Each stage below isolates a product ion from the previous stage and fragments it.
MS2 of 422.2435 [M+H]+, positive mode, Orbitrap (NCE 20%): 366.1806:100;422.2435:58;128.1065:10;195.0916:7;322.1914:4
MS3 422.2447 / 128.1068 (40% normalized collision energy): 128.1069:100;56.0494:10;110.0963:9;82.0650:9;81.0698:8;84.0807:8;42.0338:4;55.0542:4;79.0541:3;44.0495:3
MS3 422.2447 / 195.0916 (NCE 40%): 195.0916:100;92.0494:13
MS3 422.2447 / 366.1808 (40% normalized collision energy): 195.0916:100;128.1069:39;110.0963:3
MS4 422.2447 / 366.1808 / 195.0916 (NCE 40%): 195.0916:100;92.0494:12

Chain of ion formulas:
C25H32N3O3+, minus C18H18N2O2 gives C7H14NO+
C25H32N3O3+, minus C12H21NO3 gives C13H11N2+
C25H32N3O3+, minus C4H8 gives C21H24N3O3+, minus C8H13NO3 gives C13H11N2+
Q: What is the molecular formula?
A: C25H31N3O3
Q: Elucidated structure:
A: CC(C)(C)OC(=O)N1CCC(C(CO)n2c(-c3ccccc3)nc3ccccc32)CC1
